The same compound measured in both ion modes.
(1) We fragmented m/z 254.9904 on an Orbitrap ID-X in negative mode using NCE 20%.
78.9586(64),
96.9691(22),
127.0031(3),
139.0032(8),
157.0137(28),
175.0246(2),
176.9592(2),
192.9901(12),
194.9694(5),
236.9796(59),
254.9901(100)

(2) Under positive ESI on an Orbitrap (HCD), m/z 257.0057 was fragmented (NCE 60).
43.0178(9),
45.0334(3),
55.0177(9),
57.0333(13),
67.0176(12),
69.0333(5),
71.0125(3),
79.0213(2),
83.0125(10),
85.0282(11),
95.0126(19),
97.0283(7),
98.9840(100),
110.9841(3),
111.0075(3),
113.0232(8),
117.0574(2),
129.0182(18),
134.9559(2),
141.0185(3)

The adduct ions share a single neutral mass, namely 255.9977 from 254.9904 as [M-H]-, 255.9984 from 257.0057 as [M+H]+.
Chemical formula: C6H9O9P. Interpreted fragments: from the [M-H]- precursor, 236.9796 C6H6O8P-; 192.9901 C5H6O6P-; 157.0137 C6H5O5-; 96.9691 H2O4P-; 78.9586 O3P-. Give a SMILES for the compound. O=C1OC(C(O)CO)C(O)=C1OP(=O)(O)O. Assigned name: L-Ascorbic acid 2-phosphate.
